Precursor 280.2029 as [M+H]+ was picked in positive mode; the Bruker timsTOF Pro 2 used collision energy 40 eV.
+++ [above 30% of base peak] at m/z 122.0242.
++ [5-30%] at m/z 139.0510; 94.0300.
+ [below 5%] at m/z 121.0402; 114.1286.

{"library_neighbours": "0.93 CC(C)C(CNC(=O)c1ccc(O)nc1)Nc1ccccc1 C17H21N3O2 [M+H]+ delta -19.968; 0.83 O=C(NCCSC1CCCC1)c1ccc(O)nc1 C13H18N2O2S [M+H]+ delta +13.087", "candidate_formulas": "C12H26FN3O3 (-0.7 ppm), C15H25N3O2 (+3.4 ppm), C8H22FN9O (+8.9 ppm), C10H23F2N7 (-9.6 ppm); 9 CHNOPSFCl formulas within 10 ppm", "formula": "C15H25N3O2", "smiles": "CCC(CC)C(CNC(=O)c1ccc(O)nc1)N(C)C", "name": "N-[2-(dimethylamino)-3-ethylpentyl]-6-hydroxypyridine-3-carboxamide"}
